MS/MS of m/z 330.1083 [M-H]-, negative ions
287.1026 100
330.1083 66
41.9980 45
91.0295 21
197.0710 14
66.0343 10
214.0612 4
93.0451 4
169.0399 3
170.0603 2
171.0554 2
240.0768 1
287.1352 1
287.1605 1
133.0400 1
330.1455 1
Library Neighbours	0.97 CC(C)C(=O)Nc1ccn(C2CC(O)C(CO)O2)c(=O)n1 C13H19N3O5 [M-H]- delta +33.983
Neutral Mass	331.1168
Formula	C16H17N3O5
Fragments	287.1026 C15H15N2O4-; 214.0612 C11H8N3O2-; 93.0451 C5H5N2-; 91.0295 C5H3N2-; 41.9980 CNO-
Diagnostic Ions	41.9980 = cyanate
Rdbe	10
Groups	amide, alcohol, benzene ring, pyrimidine
Smiles	O=C(Nc1ccn(C2CC(O)C(CO)O2)c(=O)n1)c1ccccc1
Name	N4-Benzoyl-2'-deoxycytidine
Instrument	Orbitrap ID-X
Collision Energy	stepped or merged NCE 20/30/60
